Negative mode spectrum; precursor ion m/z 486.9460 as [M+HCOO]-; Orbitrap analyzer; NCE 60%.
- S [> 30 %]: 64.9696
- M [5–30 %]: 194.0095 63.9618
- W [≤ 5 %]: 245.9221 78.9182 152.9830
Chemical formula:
C16H15BrN2O2S3
Note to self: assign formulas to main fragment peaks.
194.0095 C9H8NS2-; 64.9696 HO2S-; 63.9618 O2S-
Neutral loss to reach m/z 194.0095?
C8H8BrNO4S
Connectivity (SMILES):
c1(C)sc(-c2csc(C)n2)cc1S(=O)(=O)NCc1ccc(Br)cc1
